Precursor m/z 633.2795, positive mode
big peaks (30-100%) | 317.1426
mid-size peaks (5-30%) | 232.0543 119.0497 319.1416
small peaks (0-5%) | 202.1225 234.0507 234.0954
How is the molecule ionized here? [2M+H]+. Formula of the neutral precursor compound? C16H20N4OS. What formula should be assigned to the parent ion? C32H41N8O2S2+. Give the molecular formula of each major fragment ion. 317.1426 C16H21N4OS+, 232.0543 C11H10N3OS+, 202.1225 C13H16NO+, 119.0497 C8H7O+. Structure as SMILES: c1cc(CNc2nc(C)ns2)cc(C(=O)N2CCCCC2)c1. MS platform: Bruker timsTOF Pro 2. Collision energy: stepped 20/40/60 eV. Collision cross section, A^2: 230.8.
